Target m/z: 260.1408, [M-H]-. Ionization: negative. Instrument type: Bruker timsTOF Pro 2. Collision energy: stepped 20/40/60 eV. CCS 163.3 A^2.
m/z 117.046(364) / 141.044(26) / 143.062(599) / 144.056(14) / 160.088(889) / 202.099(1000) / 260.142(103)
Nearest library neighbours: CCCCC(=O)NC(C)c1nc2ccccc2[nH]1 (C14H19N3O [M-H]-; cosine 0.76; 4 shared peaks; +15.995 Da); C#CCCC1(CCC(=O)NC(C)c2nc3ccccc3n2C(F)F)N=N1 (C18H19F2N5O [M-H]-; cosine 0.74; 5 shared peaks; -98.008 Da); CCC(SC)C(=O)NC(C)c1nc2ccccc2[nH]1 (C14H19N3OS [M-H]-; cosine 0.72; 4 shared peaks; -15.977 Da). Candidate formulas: C14H19N3O2 (+1.3 ppm), C12H24NO3P (-5.0 ppm), C9H19F4N3O (+6.3 ppm), C7H16FN9O (+7.2 ppm); 8 CHNOPSFCl formulas within 10 ppm. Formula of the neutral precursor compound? C14H19N3O2. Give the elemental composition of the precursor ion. C14H18N3O2-. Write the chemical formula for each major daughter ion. 202.099 C11H12N3O-, 160.088 C9H10N3-, 143.062 C9H7N2-, 117.046 C7H5N2-. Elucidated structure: c1(C(C)NC(=O)CC(C)(C)O)nc2ccccc2[nH]1. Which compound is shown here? N-[(1S)-1-(1H-1,3-benzodiazol-2-yl)ethyl]-3-hydroxy-3-methylbutanamide.
